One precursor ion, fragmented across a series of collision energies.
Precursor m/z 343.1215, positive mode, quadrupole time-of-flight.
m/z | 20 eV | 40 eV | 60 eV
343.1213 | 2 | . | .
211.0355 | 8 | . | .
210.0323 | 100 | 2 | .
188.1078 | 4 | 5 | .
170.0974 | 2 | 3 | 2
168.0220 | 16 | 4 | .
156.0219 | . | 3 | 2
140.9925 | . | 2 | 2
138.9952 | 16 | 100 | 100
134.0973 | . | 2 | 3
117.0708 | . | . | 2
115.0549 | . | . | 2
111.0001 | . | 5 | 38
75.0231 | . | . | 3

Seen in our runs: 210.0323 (C10H9ClNO2+) tops the low-energy scan, 138.9952 (C7H4ClO+) tops the high-energy scan.
1. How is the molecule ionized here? [M+H]+
2. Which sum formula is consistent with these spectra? C19H19ClN2O2
3. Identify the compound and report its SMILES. O=C(CCNC(=O)c1ccccc1Cl)Nc1ccc2c(c1)CCC2
4. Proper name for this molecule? 3-[(2-chlorophenyl)formamido]-N-(2,3-dihydro-1H-inden-5-yl)propanamide
